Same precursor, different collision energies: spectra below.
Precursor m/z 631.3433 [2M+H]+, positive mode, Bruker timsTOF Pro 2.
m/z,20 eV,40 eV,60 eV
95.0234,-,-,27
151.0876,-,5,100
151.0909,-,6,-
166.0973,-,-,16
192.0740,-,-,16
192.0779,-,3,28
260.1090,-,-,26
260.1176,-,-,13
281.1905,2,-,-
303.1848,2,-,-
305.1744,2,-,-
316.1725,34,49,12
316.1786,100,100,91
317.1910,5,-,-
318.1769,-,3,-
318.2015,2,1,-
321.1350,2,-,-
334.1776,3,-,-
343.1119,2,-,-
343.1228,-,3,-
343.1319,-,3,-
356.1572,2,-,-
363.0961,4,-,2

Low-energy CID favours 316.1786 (C16H22N5O2+), whereas high-energy CID favours 151.0876 (C8H11N2O+).
Which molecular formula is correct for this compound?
C16H21N5O2
Structure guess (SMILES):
CC(C)Cn1cc(C(=O)N2CCc3c(ncn(C)c3=O)C2)cn1
